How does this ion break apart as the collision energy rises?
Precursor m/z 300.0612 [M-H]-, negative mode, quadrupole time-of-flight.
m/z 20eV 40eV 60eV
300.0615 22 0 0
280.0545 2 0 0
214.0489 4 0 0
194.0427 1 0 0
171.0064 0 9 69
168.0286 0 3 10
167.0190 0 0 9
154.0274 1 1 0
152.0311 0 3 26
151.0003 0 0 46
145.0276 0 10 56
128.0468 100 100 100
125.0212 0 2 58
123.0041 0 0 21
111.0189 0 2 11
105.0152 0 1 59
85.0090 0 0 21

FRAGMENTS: 171.0064 C8H2F3O-; 152.0311 C8H4F2N-; 151.0003 C8HF2O-; 145.0276 C7H4F3-; 128.0468 C4H6N3O2-; 125.0212 C7H3F2-; 123.0041 C7HF2-; 111.0189 C4H3N2O2-
FORMULA: C12H10F3N3O3
SMILES: CC(NC(=O)Cc1cc(F)c(F)cc1F)c1noc(O)n1
NAME: N-[1-(5-hydroxy-1,2,4-oxadiazol-3-yl)ethyl]-2-(2,4,5-trifluorophenyl)acetamide
